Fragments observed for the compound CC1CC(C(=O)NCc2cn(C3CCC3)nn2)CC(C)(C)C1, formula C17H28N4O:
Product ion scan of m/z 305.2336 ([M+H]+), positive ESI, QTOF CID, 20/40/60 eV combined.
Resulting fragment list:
69.071 3
79.055 4
83.086 7
108.082 42
125.133 14
136.088 9
153.114 79
170.155 2
277.228 2
305.234 100
CCS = 185.4
